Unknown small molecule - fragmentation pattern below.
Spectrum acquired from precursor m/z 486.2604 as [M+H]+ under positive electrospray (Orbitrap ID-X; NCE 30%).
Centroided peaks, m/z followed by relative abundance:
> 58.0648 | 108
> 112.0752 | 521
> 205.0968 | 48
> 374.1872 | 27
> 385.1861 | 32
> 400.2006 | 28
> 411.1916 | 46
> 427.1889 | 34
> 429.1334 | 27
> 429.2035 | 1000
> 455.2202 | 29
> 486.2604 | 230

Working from [M+H]+: M = 486.2604 - 1.0073 = 485.2531 Da.
Mass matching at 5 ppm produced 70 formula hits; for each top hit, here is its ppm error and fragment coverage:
C19H35N9O4S -0.3 ppm, 95%
C23H36FN3O7 -1.2 ppm, 95%
C27H31N7O2 -1.6 ppm, 97%
C21H36ClF4N5O -2.7 ppm, 95%
Formula C27H31N7O2 matches the most product ion signal (-1.6 ppm, 16 rings plus double bonds).
Observed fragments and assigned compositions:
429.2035 C24H25N6O2+, loss of C3H7N
427.1889 C24H23N6O2+, loss of C3H9N
411.1916 C24H23N6O+, loss of C3H9NO
205.0968 C11H13N2O2+, loss of C16H19N5
58.0648 C3H8N+, loss of C24H24N6O2
These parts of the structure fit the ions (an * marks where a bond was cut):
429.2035 *N(C)c1cc(OC)c(Nc2nccc(-c3cn(C)c4ccccc34)n2)cc1NC(=O)C=C
427.1889 *N(C)c1cc(OC)c(Nc2nccc(-c3cn(C)c4ccccc34)n2)cc1NC(=O)C=C
411.1916 *CN(C)c1cc(*)c(Nc2nccc(-c3cn(C)c4ccccc34)n2)cc1NC(=O)C=C
205.0968 *c1cc(NC(=O)C=C)c(N(*)C)cc1OC
In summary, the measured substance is C=CC(=O)Nc1cc(Nc2nccc(-c3cn(C)c4ccccc34)n2)c(OC)cc1N(C)CCNC, of composition C27H31N7O2.
